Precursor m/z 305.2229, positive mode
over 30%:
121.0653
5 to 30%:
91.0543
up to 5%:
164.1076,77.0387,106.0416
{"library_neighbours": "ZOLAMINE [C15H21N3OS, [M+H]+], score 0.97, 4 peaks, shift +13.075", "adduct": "[M+H]+", "formula": "C18H28N2O2", "fragments": "164.1076 C10H14NO+, 121.0653 C8H9O+, 91.0543 C7H7+, 77.0387 C6H5+", "smiles": "COc1cccc(CN(C)CC(=O)NC2CCCCC2C)c1", "instrument": "Bruker timsTOF Pro 2", "collision_energy": "40 eV", "ccs": "180.6"}
